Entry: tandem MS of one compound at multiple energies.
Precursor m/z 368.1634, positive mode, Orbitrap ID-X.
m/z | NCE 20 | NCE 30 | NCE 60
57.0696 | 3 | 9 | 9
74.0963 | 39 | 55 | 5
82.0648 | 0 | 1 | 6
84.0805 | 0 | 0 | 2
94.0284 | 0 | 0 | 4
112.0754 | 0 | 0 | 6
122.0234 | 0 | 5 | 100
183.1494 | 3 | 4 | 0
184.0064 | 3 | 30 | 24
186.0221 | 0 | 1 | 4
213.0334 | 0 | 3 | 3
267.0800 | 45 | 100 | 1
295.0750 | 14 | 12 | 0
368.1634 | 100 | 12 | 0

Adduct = [M+H]+
Fragments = 295.0750 C13H15N2O4S+; 267.0800 C12H15N2O3S+; 184.0064 C7H6NO3S+; 74.0963 C4H12N+
Formula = C17H25N3O4S
Smiles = CS(=O)(=O)c1ccc(C(=O)N2CCC(C(=O)NCC(C)C)CC2)cn1
